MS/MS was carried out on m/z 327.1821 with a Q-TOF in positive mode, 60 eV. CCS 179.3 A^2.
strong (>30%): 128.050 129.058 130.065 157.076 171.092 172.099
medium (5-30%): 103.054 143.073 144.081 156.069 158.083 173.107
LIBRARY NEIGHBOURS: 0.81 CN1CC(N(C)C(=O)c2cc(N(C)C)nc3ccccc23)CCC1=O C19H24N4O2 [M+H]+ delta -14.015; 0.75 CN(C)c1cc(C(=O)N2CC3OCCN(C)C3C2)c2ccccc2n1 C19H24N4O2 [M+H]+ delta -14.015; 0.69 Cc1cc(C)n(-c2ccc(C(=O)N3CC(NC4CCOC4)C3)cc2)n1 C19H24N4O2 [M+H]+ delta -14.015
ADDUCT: [M+H]+
FORMULA: C18H22N4O2
PRECURSOR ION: C18H23N4O2+
FRAGMENTS: 171.092 C11H11N2+; 130.065 C9H8N+; 129.058 C9H7N+
SMILES: O=C(c1cc(N(C)C)nc2ccccc12)N1CC(C)C(C(N)=O)C1
